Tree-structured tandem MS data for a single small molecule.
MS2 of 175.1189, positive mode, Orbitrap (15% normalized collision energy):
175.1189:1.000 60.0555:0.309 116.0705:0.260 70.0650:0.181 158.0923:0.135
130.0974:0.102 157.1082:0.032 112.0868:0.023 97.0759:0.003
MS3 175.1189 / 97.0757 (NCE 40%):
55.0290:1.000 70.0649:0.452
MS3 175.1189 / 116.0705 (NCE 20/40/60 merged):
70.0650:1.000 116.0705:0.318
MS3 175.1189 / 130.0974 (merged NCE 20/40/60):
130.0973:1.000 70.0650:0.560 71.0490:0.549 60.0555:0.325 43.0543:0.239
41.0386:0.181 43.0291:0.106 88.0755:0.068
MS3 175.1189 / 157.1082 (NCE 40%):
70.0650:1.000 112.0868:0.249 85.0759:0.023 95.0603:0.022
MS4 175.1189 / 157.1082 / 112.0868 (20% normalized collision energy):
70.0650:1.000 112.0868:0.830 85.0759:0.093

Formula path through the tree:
C6H15N4O2+, minus CH6N2O2 gives C5H9N2+
C6H15N4O2+, minus CH5N3 gives C5H10NO2+
C6H15N4O2+, minus CH3NO gives C5H12N3O+
C6H15N4O2+, minus H2O gives C6H13N4O+, minus CH3NO gives C5H10N3+
1. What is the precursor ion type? [M+H]+
2. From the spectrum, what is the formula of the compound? C6H14N4O2
3. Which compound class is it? Amino acids, peptides, and analogues
4. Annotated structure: NC(N)=NCCCC(N)C(=O)O
5. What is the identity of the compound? Arginine
6. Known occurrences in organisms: Caenorhabditis elegans, Streptomyces clavuligerus, among others
